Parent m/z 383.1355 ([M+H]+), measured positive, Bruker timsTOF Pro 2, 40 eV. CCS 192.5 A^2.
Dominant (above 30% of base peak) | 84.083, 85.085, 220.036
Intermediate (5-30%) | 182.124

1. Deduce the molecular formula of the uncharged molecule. C18H23ClN2O5
2. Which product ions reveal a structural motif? 84.083 = tetrahydropyridinium (piperidine type)
3. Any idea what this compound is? 2-[4-(1-butanoylpiperidine-2-amido)-2-chlorophenoxy]acetic acid
4. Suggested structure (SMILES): CCCC(=O)N1CCCCC1C(=O)Nc1ccc(OCC(=O)O)c(Cl)c1
